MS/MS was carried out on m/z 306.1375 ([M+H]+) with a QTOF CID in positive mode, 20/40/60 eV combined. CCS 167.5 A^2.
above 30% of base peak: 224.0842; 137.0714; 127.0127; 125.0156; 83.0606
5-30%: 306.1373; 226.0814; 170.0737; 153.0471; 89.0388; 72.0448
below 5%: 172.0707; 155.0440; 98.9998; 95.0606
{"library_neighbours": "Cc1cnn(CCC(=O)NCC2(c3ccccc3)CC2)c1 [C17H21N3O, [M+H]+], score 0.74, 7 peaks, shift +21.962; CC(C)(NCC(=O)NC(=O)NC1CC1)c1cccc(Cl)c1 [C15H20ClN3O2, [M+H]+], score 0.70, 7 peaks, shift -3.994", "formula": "C16H20ClN3O", "precursor_ion": "C16H21ClN3O+", "fragments": "224.0842 C12H15ClNO+; 153.0471 C9H10Cl+; 137.0714 C7H9N2O+; 125.0156 C7H6Cl+; 83.0606 C4H7N2+", "smiles": "Cc1cnn(CCC(=O)NC(C)Cc2cccc(Cl)c2)c1", "name": "N-[1-(3-chlorophenyl)propan-2-yl]-3-(4-methyl-1H-pyrazol-1-yl)propanamide"}
